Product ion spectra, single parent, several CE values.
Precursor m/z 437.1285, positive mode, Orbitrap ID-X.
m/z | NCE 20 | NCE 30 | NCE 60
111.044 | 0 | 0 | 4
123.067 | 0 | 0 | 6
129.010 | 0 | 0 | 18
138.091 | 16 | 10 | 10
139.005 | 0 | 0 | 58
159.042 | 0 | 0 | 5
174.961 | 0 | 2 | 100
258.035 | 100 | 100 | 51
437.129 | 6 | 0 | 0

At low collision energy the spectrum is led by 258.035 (C11H13ClNO2S+); at high energy, 174.961 (C6H4ClO2S+) takes over.
Precursor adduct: [M+H]+
What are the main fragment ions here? 258.035 C11H13ClNO2S+, 174.961 C6H4ClO2S+, 138.091 C8H12NO+
Which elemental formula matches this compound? C21H25ClN2O4S
Canonical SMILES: COc1ccc(C)cc1NC(=O)CC1CCCCN1S(=O)(=O)c1ccc(Cl)cc1
